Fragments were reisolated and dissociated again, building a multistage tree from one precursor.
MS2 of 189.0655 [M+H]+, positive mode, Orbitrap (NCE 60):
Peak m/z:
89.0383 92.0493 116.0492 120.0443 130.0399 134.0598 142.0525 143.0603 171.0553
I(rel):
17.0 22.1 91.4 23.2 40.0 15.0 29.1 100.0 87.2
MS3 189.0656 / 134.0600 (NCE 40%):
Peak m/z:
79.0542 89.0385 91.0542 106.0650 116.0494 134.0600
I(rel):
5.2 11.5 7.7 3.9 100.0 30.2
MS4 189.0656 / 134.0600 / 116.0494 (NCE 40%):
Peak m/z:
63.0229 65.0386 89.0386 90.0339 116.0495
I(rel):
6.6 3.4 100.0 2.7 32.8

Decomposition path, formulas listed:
C10H9N2O2+, minus C2HNO gives C8H8NO+, minus H2O gives C8H6N+
Question: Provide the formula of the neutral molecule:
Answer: C10H8N2O2
Question: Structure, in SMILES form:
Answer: O=C(O)c1ccccc1-c1ncc[nH]1
Question: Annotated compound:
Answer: 2-(1H-imidazol-2-yl)benzoic acid
